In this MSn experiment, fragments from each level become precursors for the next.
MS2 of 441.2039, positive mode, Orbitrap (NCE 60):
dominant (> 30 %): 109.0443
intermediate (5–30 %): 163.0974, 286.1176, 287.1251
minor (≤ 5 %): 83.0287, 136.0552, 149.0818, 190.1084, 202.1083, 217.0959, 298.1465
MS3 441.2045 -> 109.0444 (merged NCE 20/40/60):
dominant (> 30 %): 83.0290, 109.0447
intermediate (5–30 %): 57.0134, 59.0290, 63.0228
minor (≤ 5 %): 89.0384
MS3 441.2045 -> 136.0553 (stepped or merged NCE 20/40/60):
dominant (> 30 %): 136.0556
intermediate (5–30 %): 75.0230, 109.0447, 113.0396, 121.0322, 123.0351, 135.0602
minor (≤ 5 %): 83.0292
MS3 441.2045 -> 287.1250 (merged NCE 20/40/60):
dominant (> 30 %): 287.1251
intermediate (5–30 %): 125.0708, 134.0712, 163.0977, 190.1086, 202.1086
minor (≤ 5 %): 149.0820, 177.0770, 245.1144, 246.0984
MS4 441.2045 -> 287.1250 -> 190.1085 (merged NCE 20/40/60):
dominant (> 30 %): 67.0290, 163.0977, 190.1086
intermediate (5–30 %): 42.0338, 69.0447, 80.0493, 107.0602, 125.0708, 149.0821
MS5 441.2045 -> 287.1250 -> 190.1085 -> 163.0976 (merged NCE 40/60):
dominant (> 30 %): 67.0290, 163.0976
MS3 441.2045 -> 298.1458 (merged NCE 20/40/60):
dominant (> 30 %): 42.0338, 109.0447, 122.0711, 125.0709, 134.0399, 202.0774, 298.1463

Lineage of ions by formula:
C22H26FN6O3+ -(C15H20N6O3)-> C7H6F+
C22H26FN6O3+ -(C9H11FO)-> C13H15N6O2+
1. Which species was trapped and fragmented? [M+H]+
2. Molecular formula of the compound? C22H25FN6O3
3. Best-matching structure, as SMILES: CCOCCn1c(=O)c2c(nc(-n3nc(C)cc3C)n2Cc2ccccc2F)n(C)c1=O
